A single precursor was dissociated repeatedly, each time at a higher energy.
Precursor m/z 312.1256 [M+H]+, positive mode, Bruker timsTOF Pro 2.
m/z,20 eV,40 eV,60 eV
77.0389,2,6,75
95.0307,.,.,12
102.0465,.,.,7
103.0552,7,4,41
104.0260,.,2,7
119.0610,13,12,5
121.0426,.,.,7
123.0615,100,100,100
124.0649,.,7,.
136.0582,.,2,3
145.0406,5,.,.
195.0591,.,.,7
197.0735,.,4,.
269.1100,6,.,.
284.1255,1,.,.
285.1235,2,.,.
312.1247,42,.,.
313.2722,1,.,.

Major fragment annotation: 123.0615 C8H8F+, 95.0307 C6H4F+, 77.0389 C6H5+
Identify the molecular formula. C16H14FN5O
Identify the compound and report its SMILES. Cc1cc(CNC(=O)c2ccc(-n3cnnn3)cc2)ccc1F
